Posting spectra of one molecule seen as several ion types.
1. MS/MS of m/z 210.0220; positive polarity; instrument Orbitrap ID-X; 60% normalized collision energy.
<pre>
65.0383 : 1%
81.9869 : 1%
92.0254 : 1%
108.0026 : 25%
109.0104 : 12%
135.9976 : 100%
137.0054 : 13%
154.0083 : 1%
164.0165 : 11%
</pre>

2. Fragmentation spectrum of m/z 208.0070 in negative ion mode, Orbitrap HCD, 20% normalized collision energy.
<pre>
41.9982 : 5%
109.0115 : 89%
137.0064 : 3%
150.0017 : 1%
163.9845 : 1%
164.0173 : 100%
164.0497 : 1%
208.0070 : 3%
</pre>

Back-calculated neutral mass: 209.0147 from 210.0220 as [M+H]+; 209.0143 from 208.0070 as [M-H]-.
Question: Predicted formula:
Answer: C9H7NO3S
Question: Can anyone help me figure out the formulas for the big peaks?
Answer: from the [M+H]+ precursor, 164.0165 C8H6NOS+
Question: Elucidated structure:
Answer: O=C(O)Cn1sc2ccccc2c1=O
